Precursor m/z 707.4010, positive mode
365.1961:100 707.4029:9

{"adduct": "[2M+Na]+", "formula": "C19H26N4O2", "instrument": "Bruker timsTOF Pro 2", "collision_energy": "20/40/60 eV combined", "ccs": "276.6"}
